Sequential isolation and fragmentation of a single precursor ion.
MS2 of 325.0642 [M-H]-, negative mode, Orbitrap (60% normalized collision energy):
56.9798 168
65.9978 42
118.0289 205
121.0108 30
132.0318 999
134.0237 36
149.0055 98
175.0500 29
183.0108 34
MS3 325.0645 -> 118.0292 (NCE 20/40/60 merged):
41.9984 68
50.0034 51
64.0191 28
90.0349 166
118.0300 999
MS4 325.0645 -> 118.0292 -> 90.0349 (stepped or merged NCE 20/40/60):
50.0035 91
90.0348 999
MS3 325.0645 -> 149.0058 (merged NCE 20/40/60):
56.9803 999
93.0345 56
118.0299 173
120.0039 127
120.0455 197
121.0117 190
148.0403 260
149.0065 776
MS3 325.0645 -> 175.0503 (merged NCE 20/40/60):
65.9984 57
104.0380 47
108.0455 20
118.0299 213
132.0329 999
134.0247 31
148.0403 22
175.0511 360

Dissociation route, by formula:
C17H13N2O3S- -(C10H9NO2S)-> C7H4NO- -(CO)-> C6H4N-
C17H13N2O3S- -(C9H8N2O2)-> C8H5OS-
C17H13N2O3S- -(C8H6OS)-> C9H7N2O2-
Proposed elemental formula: C17H14N2O3S
Translate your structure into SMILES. OC(CNc1nc2ccccc2o1)c1ccc(-c2ccco2)s1
